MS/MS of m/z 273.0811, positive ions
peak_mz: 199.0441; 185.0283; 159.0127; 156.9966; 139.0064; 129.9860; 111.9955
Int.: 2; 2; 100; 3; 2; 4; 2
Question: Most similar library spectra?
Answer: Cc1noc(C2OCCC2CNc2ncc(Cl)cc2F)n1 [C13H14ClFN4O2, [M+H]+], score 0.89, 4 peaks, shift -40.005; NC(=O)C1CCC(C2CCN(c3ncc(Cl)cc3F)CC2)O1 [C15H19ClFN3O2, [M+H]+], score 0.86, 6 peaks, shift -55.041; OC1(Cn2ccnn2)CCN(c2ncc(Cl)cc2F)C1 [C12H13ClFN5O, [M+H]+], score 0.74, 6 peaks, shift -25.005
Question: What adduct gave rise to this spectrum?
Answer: [M+H]+
Question: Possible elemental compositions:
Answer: C13H12N4OS (+2.4 ppm), C11H19Cl2FO2 (-2.9 ppm), C12H14ClFN2O2 (+3.8 ppm), C10H10F2N4O3 (+6.3 ppm); 32 CHNOPSFCl formulas within 10 ppm
Question: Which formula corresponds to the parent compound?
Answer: C12H14ClFN2O2
Question: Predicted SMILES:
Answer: CC1(C(=O)O)CCN(c2ncc(Cl)cc2F)CC1
Question: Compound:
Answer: 1-(5-chloro-3-fluoropyridin-2-yl)-4-methylpiperidine-4-carboxylic acid
Question: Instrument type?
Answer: Bruker timsTOF Pro 2
Question: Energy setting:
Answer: 40 eV
Question: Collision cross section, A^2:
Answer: 157.1
